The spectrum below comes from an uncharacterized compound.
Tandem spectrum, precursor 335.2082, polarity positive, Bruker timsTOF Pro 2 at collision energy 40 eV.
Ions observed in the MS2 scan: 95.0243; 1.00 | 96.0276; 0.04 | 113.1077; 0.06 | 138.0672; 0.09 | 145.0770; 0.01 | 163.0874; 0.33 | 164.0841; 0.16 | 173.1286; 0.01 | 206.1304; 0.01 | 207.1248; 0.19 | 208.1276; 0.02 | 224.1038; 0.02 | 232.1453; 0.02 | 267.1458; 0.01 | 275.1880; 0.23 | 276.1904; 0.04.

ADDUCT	[M+H]+
FORMULA	C17H26N4O3
SMILES	CC(CC(=O)O)N1CCN(C(=O)c2ccnn2C2CCCC2)CC1
